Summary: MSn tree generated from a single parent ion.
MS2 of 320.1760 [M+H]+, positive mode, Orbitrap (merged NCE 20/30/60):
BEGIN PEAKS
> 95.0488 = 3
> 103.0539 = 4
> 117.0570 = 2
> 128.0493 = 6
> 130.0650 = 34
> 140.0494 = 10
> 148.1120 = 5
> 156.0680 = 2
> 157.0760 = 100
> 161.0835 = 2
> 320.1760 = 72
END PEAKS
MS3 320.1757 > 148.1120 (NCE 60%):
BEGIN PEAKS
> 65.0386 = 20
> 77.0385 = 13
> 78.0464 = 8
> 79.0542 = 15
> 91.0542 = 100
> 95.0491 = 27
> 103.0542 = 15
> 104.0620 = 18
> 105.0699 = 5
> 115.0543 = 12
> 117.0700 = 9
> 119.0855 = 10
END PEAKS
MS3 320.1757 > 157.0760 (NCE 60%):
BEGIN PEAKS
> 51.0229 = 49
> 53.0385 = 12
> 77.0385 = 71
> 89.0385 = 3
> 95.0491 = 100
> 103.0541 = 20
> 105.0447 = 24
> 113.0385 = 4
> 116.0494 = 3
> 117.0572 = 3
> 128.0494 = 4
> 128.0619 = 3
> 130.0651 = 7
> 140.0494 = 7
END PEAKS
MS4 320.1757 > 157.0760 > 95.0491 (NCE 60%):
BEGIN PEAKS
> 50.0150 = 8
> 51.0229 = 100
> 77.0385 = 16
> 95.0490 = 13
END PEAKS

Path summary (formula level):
C20H22N3O+ -(C10H8N2O)-> C10H14N+
C20H22N3O+ -(C10H13NO)-> C10H9N2+
FORMULA	C20H21N3O
SMILES	c1cccc(-c2ccn(CC(=O)Nc3c(C)cc(C)cc3C)n2)c1
